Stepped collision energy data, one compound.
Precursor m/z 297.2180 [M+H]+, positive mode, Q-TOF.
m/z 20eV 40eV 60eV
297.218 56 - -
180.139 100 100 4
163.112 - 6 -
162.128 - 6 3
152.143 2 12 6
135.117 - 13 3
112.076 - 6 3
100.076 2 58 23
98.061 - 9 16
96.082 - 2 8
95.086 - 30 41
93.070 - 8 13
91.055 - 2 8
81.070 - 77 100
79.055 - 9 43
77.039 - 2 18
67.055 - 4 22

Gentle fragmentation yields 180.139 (C11H18NO+) as the main ion, while stronger fragmentation makes 81.070 (C6H9+) the main ion.
Q: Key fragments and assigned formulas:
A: 180.139 C11H18NO+; 152.143 C10H18N+; 135.117 C10H15+; 100.076 C5H10NO+; 98.061 C5H8NO+; 95.086 C7H11+; 93.070 C7H9+; 81.070 C6H9+
Q: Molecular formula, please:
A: C16H28N2O3
Q: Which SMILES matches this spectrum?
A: O=C(NCC1COCCO1)N1CCCC1C1CCCCC1
